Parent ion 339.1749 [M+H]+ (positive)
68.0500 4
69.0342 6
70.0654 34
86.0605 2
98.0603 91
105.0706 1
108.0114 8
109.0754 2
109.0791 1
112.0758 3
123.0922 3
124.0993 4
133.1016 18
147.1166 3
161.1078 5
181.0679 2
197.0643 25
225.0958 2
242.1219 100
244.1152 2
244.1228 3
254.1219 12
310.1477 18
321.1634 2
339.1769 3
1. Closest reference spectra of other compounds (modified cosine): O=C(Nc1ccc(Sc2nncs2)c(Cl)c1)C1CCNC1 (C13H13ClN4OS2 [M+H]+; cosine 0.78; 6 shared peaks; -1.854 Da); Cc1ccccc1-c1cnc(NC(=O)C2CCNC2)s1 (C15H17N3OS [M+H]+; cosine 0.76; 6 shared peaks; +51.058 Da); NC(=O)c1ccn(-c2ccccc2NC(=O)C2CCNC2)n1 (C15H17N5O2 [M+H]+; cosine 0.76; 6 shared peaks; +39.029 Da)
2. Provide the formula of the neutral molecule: C17H26N2O3S
3. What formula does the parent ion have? C17H27N2O3S+
4. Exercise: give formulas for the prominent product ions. 242.1219 C12H20NO2S+; 98.0603 C5H8NO+; 70.0654 C4H8N+
5. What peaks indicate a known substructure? 70.0654 = pyrrolinium (proline/pyrrolidine immonium)
6. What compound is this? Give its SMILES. O=C(NCCS(=O)(=O)c1ccc(C(C)(C)C)cc1)C1CCNC1
7. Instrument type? Bruker timsTOF Pro 2
8. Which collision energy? 40 eV
9. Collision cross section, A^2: 189.1
